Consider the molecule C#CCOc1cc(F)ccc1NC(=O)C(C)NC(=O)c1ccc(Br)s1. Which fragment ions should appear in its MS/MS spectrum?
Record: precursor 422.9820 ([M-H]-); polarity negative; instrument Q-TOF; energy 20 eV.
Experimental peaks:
{"mz": [422.981, 257.923, 164.051, 152.016, 149.028, 136.020, 125.028, 78.919], "intensity": [8, 41, 100, 12, 65, 9, 6, 9], "ann": ["C17H13BrFN2O3S-", "C8H5BrNO2S-", "C9H7FNO-", "C7H3FNO2-", "", "C7H3FNO-", "", "Br-"]}
